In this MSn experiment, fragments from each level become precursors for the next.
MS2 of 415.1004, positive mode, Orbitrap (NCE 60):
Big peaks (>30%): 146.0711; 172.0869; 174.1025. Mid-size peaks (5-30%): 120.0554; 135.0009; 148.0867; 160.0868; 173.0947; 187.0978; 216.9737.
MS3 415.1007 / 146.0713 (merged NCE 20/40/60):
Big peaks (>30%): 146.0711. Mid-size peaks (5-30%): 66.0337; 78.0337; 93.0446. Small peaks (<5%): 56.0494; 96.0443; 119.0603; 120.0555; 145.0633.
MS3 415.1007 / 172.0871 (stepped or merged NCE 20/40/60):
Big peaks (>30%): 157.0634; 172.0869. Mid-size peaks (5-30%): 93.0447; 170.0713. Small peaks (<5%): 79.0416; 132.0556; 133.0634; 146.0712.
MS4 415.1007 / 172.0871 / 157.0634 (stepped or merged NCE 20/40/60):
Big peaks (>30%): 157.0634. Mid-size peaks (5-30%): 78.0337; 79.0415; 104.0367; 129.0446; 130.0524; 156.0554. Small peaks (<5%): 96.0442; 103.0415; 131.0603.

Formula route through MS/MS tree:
C18H19N6O2S2+, minus C10H11N3O2S2 gives C8H8N3+
C18H19N6O2S2+, minus C8H9N3O2S2 gives C10H10N3+, minus CH3 gives C9H7N3+
Q: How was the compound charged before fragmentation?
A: [M+H]+
Q: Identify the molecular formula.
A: C18H18N6O2S2
Q: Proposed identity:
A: 4-[(3-{3-ETHYL-3H-IMIDAZO[4,5-B]PYRIDIN-2-YL}PYRROLIDIN-1-YL)SULFONYL]-2,1,3-BENZOTHIADIAZOLE
Q: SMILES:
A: CCn1c(C2CCN(S(=O)(=O)c3cccc4nsnc34)C2)nc2cccnc21
